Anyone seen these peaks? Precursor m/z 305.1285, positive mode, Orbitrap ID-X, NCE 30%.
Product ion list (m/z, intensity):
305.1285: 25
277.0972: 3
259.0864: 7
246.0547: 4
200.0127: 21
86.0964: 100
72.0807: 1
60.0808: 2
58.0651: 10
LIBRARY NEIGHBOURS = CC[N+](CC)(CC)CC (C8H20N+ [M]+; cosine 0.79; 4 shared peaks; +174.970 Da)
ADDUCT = [M+H]+
CANDIDATE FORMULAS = C10H18FN6O2P (-0.2 ppm), C9H14F2N8O2 (+1.5 ppm), C11H20N4O4S (+2.3 ppm), C13H22Cl2N4 (-3.1 ppm), C8H19ClF2N6O2 (-4.6 ppm); 21 CHNOPSFCl formulas within 5 ppm
FORMULA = C11H20N4O4S
PRECURSOR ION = C11H21N4O4S+
FRAGMENTS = 259.0864 C9H15N4O3S+, 246.0547 C8H12N3O4S+, 200.0127 C6H6N3O3S+, 86.0964 C5H12N+, 58.0651 C3H8N+
SMILES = CCOC(=O)c1cn[nH]c1S(=O)(=O)NCCN(C)CC
